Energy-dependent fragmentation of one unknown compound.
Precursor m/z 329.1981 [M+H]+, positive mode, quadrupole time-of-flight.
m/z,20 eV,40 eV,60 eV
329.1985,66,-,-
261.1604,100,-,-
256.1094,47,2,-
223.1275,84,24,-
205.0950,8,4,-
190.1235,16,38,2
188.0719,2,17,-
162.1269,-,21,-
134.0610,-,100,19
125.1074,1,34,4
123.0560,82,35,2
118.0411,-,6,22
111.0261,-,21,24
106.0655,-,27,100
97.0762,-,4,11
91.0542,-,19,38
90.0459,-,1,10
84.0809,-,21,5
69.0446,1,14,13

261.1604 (C15H21N2O2+) rules the low-energy spectrum, and 106.0655 (C7H8N+) rules the high-energy one.
{"fragments": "261.1604 C15H21N2O2+; 256.1094 C14H14N3O2+; 190.1235 C12H16NO+; 188.0719 C11H10NO2+; 162.1269 C11H16N+; 134.0610 C8H8NO+; 123.0560 C6H7N2O+; 118.0411 C6H4N3+", "formula": "C18H24N4O2", "smiles": "CCC(C)NC(=O)c1ccc(CNC(=O)CCn2cccn2)cc1"}
